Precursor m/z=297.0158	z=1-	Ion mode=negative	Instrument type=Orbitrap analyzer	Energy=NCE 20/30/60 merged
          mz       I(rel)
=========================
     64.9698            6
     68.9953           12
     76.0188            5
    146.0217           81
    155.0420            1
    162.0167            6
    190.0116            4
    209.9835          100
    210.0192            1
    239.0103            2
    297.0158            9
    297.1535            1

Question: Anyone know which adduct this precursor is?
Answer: [M-H]-
Question: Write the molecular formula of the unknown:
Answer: C9H9F3N2O4S
Question: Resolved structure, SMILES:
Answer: CN(CC(=O)O)S(=O)(=O)c1ccc(C(F)(F)F)nc1
